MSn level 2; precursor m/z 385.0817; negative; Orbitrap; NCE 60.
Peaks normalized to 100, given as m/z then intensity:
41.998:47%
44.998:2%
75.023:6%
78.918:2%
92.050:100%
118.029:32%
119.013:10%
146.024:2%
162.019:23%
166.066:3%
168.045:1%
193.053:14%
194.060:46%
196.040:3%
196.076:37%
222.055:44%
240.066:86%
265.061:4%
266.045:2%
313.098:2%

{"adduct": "[M-H]-", "fragments": "240.066 C14H10NO3-; 222.055 C14H8NO2-; 194.060 C13H8NO-; 92.050 C6H6N-; 41.998 CNO-", "formula": "C22H14N2O5", "groups": "carboxylic acid, amide, imide, benzene ring", "smiles": "O=C(O)c1cccc(NC(=O)c2ccc3c(c2)C(=O)N(c2ccccc2)C3=O)c1", "name": "3-{[(1,3-dioxo-2-phenyl-2,3-dihydro-1H-isoindol-5-yl)carbonyl]amino}benzoic acid"}
